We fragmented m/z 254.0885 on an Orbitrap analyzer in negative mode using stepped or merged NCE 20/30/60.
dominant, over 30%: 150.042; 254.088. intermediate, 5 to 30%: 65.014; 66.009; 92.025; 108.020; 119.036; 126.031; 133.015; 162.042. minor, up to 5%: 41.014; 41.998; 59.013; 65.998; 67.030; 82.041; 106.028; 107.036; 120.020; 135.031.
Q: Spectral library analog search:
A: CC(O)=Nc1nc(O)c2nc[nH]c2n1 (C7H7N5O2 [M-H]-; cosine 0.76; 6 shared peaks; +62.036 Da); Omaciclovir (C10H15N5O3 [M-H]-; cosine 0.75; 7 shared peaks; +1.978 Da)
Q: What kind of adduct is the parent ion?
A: [M-H]-
Q: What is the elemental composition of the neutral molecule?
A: C9H13N5O4
Q: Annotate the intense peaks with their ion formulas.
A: 162.042 C6H4N5O-; 150.042 C5H4N5O-; 133.015 C5HN4O-
Q: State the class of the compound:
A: Purines and purine derivatives
Q: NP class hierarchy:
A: Alkaloids > Pseudoalkaloids > pteridine alkaloids
Q: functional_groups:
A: alcohol; imidazole; pyrimidine
Q: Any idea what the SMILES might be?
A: Nc1nc(=O)c2ncn(COC(CO)CO)c2[nH]1
Q: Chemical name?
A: Ganciclovir
Q: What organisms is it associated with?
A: Homo sapiens, Acremonium persicinum
